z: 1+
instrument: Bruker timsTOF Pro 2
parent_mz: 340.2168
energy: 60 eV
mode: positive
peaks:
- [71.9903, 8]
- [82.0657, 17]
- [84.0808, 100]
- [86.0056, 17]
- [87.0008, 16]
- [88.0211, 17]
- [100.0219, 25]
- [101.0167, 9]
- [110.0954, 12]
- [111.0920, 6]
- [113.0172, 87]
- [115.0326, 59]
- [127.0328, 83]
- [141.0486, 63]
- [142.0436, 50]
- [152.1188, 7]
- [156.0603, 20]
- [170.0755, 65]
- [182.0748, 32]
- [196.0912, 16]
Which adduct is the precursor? [M+H]+. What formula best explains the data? C16H29N5OS. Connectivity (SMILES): CCc1nsc(N2CCCN(C(C)C(=O)NC(C)(C)C)CC2)n1.
